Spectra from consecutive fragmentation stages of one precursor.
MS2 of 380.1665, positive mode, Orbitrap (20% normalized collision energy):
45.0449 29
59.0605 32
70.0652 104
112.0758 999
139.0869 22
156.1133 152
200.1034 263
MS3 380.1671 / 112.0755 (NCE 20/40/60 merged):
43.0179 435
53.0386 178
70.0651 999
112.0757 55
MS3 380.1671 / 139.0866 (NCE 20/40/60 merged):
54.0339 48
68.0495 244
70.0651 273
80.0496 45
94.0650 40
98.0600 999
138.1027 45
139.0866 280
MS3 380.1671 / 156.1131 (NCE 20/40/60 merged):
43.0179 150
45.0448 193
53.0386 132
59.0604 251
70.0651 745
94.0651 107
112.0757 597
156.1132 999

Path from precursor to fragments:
C14H26N3O9+, minus C8H16N2O8 gives C6H10NO+
C14H26N3O9+, minus C7H15NO8 gives C7H11N2O+
C14H26N3O9+, minus C7H12O8 gives C7H14N3O+
Question: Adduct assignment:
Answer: [M+H]+
Question: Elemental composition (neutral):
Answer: C14H25N3O9
Question: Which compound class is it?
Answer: Carbohydrates and carbohydrate conjugates
Question: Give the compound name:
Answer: Kasuminl
Question: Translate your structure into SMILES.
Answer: C1C(N)C(OC2C(O)C(O)C(O)C(O)C2O)OC(C)C1N=C(N)C(=O)O
Question: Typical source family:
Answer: Streptomycetaceae
